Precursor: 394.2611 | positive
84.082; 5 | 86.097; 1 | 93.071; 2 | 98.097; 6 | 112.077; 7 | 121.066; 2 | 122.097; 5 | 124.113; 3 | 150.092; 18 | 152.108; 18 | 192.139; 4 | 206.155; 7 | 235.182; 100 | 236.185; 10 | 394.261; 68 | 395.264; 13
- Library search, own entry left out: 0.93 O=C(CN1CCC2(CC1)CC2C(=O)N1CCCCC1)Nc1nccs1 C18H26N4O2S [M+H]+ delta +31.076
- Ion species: [M+H]+
- Formulas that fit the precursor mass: C20H32FN5O2 (-0.5 ppm), C23H31N5O (+2.4 ppm), C17H36ClN5O3 (+8.0 ppm), C15H30F3N9 (-9.7 ppm); 26 CHNOPSFCl formulas within 10 ppm
- Suggest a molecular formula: C23H31N5O
- Major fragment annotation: 235.182 C14H23N2O+, 206.155 C13H20NO+, 152.108 C9H14NO+, 150.092 C9H12NO+, 122.097 C8H12N+, 112.077 C6H10NO+, 98.097 C6H12N+, 84.082 C5H10N+
- 2D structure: Cn1c(CN2CCC3(CC2)CC3C(=O)N2CCCCC2)nnc1-c1ccccc1
- Any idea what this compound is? 6-[(4-methyl-5-phenyl-4H-1,2,4-triazol-3-yl)methyl]-1-(piperidine-1-carbonyl)-6-azaspiro[2.5]octane
- Instrument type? Bruker timsTOF Pro 2
- Energy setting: stepped 20/40/60 eV
- Collision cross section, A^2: 202.6
